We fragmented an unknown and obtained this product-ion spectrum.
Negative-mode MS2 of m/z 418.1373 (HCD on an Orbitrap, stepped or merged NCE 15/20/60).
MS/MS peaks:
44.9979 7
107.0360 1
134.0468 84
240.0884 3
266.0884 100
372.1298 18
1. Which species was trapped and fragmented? [M+HCOO]-
2. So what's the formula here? C17H19N5O5
3. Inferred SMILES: OCC1OC(n2cnc3c(NCc4ccc(O)cc4)ncnc32)C(O)C1O
4. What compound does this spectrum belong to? N6-(4-Hydroxybenzyl)-adenosine
5. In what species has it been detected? Solanum lycopersicum, Gastrodia elata
